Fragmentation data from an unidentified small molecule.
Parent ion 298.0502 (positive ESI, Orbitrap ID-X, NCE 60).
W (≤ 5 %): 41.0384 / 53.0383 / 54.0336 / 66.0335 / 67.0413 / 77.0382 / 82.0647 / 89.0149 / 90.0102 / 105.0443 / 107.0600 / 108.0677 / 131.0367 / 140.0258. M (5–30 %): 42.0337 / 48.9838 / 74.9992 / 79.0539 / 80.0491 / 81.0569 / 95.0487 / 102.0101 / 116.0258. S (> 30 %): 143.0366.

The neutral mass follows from [M+H]+ as 298.0502 - 1.0073 = 297.0429 Da.
Of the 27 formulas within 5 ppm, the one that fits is C13H13Cl2N3O (-2.2 ppm, RDBE 8).
Proposed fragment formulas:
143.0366 C6H8ClN2+, loss of C7H6ClNO
140.0258 C7H7ClN+, loss of C6H7ClN2O
80.0491 C5H6N+, loss of C8H8Cl2N2O
79.0539 C6H7+, loss of C7H7Cl2N3O
42.0337 C2H4N+, loss of C11H10Cl2N2O
Each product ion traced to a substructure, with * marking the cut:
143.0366 *Cn1nc(C)c(Cl)c1C
79.0539 *c1ccccc1*
With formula C13H13Cl2N3O, the structure that explains the spectrum is c1ccc(Cl)c(NC(=O)Cn2nc(C)c(Cl)c2C)c1.
